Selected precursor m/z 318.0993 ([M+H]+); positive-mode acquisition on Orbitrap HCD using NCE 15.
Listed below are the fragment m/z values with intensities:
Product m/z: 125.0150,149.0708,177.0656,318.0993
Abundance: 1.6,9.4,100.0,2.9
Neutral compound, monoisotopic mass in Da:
317.0931
Based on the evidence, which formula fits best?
C16H16ClN3O2
Exercise: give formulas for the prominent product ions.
177.0656 C9H9N2O2+, 149.0708 C8H9N2O+
Which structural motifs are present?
amide, benzene ring, aryl chloride
Inferred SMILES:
O=C(Cn1nc(C2CC2)ccc1=O)NCc1ccc(Cl)cc1
